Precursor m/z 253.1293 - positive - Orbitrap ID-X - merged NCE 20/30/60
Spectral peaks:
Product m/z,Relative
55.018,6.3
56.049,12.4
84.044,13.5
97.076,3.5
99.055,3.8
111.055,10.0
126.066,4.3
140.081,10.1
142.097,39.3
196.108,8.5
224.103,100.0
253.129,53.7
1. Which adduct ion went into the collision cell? [M+H]+
2. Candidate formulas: C9H18F2N4S (0.0 ppm), C11H16N4O3 (-0.9 ppm), C11H24O2S2 (+1.0 ppm), C6H17ClN8O (+2.5 ppm); 5 CHNOPSFCl formulas within 5 ppm
3. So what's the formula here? C11H16N4O3
4. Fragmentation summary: 224.103 C10H14N3O3+, 142.097 C6H12N3O+, 84.044 C4H6NO+
5. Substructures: amide; lactam; urea; piperazine
6. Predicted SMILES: O=C1CC(C(=O)N2CCN3C(=O)NCC3C2)CN1
